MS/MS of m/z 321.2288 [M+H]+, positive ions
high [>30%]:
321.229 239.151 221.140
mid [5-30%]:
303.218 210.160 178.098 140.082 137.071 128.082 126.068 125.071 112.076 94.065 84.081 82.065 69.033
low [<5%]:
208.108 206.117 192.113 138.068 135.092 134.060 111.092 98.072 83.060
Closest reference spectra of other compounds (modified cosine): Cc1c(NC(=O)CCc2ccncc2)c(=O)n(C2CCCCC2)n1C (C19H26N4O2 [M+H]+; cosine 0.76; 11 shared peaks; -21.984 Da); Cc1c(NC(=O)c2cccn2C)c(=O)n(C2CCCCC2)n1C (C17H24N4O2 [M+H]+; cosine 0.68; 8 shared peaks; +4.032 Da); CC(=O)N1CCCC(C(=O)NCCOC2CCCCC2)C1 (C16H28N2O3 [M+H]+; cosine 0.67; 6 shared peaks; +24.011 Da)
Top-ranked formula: C17H28N4O2
Identify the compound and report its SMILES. Cc1c(NC(=O)C2CCN(C)C2)c(=O)n(C2CCCCC2)n1C
Which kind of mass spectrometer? Bruker timsTOF Pro 2
Collision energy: stepped 20/40/60 eV
Collision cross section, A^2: 180.2
